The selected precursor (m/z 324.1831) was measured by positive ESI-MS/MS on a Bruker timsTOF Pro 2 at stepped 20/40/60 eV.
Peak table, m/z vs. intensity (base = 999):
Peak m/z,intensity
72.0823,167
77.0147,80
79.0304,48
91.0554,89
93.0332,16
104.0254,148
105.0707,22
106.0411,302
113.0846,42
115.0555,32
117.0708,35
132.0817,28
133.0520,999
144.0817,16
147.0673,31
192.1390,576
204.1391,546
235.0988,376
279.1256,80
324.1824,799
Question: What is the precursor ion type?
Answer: [M+H]+
Question: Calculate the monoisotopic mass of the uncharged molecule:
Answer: 323.1746
Question: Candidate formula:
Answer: C18H21N5O
Question: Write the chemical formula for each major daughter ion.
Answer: 204.1391 C13H18NO+, 192.1390 C12H18NO+, 133.0520 C6H5N4+
Question: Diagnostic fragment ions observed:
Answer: 91.0554 = benzyl/tropylium
Question: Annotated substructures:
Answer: tertiary amine, nitrile, benzene ring, morpholine
Question: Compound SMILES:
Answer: CCN1CCOC(CNc2cnc(C#N)cn2)C1c1ccccc1
